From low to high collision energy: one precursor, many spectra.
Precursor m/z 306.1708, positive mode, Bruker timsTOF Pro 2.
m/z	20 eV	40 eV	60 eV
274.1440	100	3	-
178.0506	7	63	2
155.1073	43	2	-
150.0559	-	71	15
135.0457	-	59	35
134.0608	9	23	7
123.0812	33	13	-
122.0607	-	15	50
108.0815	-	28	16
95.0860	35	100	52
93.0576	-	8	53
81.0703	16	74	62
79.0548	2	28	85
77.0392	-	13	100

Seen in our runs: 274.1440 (C16H20NO3+) tops the low-energy scan, 77.0392 (C6H5+) tops the high-energy scan.
Adduct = [M+H]+
Formula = C17H23NO4
Smiles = COC1CCCC(CC(=O)Nc2ccc(C(=O)O)c(C)c2)C1
